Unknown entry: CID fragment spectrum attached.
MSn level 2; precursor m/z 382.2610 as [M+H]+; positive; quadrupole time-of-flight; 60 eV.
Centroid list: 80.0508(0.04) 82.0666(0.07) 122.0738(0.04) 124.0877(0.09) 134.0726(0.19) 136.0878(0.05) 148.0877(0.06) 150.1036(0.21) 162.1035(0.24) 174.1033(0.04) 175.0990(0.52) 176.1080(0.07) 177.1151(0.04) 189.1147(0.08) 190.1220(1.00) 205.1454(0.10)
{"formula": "C22H31N5O", "smiles": "C1CN(CC(=O)N(Cc2ccccc2)C(C)C)CCN1c1cc(C2CC2)n[nH]1"}
